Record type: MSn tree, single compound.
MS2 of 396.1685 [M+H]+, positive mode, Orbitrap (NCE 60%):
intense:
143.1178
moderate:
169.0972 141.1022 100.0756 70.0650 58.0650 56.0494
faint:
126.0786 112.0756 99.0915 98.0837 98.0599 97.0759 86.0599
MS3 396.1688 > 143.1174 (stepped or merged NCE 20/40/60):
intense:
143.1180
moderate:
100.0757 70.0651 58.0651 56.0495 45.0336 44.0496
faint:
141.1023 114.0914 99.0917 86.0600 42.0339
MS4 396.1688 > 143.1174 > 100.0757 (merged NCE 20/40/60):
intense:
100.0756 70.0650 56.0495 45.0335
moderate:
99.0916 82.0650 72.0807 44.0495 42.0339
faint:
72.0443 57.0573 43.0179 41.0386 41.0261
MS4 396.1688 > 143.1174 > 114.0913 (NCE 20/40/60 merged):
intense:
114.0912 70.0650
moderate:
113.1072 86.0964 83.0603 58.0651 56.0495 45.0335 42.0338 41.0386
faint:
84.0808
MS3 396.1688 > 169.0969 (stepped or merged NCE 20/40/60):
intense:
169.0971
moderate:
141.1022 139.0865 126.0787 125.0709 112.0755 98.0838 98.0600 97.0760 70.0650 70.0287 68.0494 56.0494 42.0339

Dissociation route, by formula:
C19H27ClN3O4+ -(C12H12ClNO3)-> C7H15N2O+ -(C2H5N)-> C5H10NO+
C19H27ClN3O4+ -(C12H12ClNO3)-> C7H15N2O+ -(CH3N)-> C6H12NO+
C19H27ClN3O4+ -(C11H14ClNO2)-> C8H13N2O2+
- What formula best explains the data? C19H26ClN3O4
- Suggested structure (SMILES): O=C(Nc1cc(Cl)ccc1OCC1CCCO1)N1CCN2CCOCC2C1
